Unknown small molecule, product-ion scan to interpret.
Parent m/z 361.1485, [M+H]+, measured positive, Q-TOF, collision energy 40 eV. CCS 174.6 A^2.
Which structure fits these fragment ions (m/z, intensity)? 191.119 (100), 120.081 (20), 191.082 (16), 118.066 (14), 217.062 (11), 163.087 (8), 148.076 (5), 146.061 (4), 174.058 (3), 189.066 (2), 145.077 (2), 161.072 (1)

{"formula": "C15H19F3N4O3", "groups": "amide; imide; aniline nitrogen; urea; benzene ring; trifluoromethyl", "smiles": "CCNC(=O)c1ccc(C)c(NCC(=O)NC(=O)NCC(F)(F)F)c1"}
